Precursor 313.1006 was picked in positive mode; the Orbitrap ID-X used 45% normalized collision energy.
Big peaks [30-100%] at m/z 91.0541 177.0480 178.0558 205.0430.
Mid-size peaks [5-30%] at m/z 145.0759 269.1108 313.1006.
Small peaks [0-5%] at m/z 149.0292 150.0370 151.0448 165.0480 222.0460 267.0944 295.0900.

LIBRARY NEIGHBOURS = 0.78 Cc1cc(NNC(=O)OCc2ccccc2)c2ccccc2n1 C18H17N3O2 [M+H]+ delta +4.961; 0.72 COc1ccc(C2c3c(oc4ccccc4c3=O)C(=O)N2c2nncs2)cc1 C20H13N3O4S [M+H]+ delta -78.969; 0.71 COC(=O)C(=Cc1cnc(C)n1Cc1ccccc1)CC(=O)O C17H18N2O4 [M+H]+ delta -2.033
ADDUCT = [M+H]+
FORMULA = C17H16N2O2S
DIAGNOSTIC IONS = 91.0541 = benzyl/tropylium
SMILES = Cc1cc(C)c2c(N)c(C(=O)OCc3ccccc3)sc2n1
